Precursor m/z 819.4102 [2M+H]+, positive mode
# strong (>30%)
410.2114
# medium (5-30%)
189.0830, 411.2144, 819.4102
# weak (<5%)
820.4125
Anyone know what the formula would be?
C21H24FN7O
Count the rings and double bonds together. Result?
13
Which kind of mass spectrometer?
Bruker timsTOF Pro 2
Energy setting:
stepped 20/40/60 eV
CCS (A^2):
269.7
